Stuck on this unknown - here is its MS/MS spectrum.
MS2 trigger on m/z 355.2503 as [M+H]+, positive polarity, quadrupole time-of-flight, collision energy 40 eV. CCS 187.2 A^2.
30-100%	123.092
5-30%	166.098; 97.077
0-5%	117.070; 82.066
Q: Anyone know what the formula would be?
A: C21H30N4O
Q: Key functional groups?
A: urea, benzene ring, pyrazole
Q: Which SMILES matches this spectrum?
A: Cc1nn(C)cc1C(C)NC(=O)NCC1CC(C(C)C)c2ccccc21
